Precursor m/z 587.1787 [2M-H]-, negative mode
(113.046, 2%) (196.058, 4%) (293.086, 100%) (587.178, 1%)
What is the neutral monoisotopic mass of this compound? 294.0928. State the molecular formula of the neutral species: C13H12F2N4O2. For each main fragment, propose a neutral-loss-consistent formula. 293.086 C13H11F2N4O2-; 196.058 C10H8F2NO-. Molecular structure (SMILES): c1c(C2CC2C(=O)NCc2n[nH]c(=O)[nH]2)ccc(F)c1F. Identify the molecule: 2-(3,4-difluorophenyl)-N-[(5-oxo-4,5-dihydro-1H-1,2,4-triazol-3-yl)methyl]cyclopropane-1-carboxamide. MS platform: Bruker timsTOF Pro 2. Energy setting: 20/40/60 eV combined. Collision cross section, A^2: 214.0.
